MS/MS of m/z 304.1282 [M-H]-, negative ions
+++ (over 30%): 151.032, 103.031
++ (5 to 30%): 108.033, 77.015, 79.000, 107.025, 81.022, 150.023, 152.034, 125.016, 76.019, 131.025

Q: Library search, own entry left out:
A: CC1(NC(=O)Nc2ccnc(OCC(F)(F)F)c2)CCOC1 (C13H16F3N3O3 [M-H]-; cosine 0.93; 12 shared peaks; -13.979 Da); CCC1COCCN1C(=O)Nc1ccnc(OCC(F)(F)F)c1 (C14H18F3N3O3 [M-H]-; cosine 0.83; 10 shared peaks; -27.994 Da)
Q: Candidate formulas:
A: C13H18F3N3O2 (+1.2 ppm), C19H16FN3 (+8.7 ppm), C10H22F3N3O2S (-9.9 ppm); 26 CHNOPSFCl formulas within 10 ppm
Q: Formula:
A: C13H18F3N3O2
Q: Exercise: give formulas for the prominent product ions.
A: 151.032 C7H4FN2O-; 108.033 C5H4N2O-; 103.031 C6H3N2-
Q: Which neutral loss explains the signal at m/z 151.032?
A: C6H13F2NO
Q: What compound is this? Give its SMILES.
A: CCC(CC)NC(=O)Nc1ccnc(OCC(F)(F)F)c1
Q: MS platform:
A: Bruker timsTOF Pro 2
Q: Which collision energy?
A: 60 eV
Q: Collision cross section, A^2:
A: 173.9
